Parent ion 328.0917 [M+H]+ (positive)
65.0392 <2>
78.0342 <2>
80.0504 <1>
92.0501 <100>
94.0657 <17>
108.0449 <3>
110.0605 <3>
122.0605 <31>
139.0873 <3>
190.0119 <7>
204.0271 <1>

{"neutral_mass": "327.0831", "formula": "C14H12F3N3O3", "fragments": "190.0119 C7H3F3NO2+; 122.0605 C7H8NO+; 110.0605 C6H8NO+; 108.0449 C6H6NO+; 94.0657 C6H8N+", "rdbe": "9", "smiles": "COc1ncccc1CNC(=O)c1ccc(C(F)(F)F)[nH]c1=O", "instrument": "Bruker timsTOF Pro 2", "collision_energy": "40 eV"}
